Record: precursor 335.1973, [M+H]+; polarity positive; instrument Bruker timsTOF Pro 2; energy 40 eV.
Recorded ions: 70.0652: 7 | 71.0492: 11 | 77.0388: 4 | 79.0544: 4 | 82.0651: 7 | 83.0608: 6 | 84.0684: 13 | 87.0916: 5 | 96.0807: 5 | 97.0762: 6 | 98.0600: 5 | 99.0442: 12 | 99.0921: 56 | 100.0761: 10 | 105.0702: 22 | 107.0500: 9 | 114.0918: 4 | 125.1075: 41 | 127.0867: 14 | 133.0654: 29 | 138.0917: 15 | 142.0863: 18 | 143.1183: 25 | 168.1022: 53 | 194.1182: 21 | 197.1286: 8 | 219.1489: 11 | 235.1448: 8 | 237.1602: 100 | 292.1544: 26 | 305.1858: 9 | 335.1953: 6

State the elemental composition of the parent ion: C18H27N2O4+. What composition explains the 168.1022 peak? C9H14NO2+. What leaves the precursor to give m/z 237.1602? C5H6O2. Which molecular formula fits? C18H26N2O4. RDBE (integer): 7. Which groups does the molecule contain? amide; alcohol; tertiary amine; benzene ring; piperazine. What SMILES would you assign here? O=C(C1CCOC1)N1CCN(CC(O)COc2ccccc2)CC1.
